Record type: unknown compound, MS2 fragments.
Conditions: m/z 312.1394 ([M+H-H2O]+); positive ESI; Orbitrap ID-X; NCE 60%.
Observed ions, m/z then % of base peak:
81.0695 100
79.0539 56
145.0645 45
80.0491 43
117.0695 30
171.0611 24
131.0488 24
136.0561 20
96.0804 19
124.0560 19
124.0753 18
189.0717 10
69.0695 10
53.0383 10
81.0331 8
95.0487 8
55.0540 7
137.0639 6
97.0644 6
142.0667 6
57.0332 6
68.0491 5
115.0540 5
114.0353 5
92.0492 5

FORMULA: C17H20BNO5
SMILES: O=C(NC(Cc1coc2ccccc12)B(O)O)C1CC2CCC1O2
